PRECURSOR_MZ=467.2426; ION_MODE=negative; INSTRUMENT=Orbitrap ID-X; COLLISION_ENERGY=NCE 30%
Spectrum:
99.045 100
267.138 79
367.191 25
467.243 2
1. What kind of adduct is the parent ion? [M-H]-
2. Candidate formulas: C23H36F4O5 (0.0 ppm), C12H35F2N10O5P (+0.3 ppm), C23H37ClN4O4 (-1.0 ppm), C28H36O6 (-2.8 ppm), C24H37F5OS (+2.9 ppm); 70 CHNOPSFCl formulas within 5 ppm
3. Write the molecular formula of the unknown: C28H36O6
4. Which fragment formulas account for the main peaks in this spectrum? 367.191 C23H27O4-; 267.138 C18H19O2-; 99.045 C5H7O2-
5. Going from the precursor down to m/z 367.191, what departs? C5H8O2
6. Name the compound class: Diphenylmethanes
7. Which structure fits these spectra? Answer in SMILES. CCC(C)(Oc1ccc(C2(c3ccc(OC(C)(CC)C(=O)O)cc3)CCCCC2)cc1)C(=O)O
8. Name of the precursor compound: clinofibrate
